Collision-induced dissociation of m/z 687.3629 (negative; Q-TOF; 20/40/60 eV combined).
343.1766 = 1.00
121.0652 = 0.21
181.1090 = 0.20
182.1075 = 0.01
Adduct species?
[2M-H]-
Molecular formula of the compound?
C18H24N4O3
Which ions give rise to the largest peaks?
343.1766 C18H23N4O3-, 181.1090 C8H13N4O-, 121.0652 C8H9O-
Structure, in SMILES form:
Cc1cccc(C)c1OCC(=O)N(C)CC1OCCC1c1ncn[nH]1
What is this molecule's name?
2-(2,6-dimethylphenoxy)-N-methyl-N-{[(2S,3S)-3-(1H-1,2,4-triazol-5-yl)oxolan-2-yl]methyl}acetamide
